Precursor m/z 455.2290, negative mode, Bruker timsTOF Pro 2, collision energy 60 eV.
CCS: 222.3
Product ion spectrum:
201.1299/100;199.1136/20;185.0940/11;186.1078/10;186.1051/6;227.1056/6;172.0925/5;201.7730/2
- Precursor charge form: [M+HCOO]-
- Proposed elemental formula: C23H30N4O3
- Please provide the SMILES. COCc1nc2n(n1)CC(NC(=O)C1CC13CCOc1ccc(C(C)C)cc13)CC2
